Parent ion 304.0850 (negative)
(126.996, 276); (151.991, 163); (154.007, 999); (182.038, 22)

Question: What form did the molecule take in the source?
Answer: [M-H]-
Question: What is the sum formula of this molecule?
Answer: C15H16ClN3O2
Question: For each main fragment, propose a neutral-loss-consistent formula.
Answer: 154.007 C7H5ClNO-, 151.991 C7H3ClNO-, 126.996 C6H4ClO-
Question: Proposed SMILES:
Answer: c12c(Cl)cccc1C(NC(=O)Cn1cc(C)cn1)CCO2
Question: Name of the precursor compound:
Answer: N-(8-chloro-3,4-dihydro-2H-1-benzopyran-4-yl)-2-(4-methyl-1H-pyrazol-1-yl)acetamide
Question: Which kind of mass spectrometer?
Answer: Bruker timsTOF Pro 2
Question: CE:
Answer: 40 eV
Question: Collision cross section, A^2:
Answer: 173.8
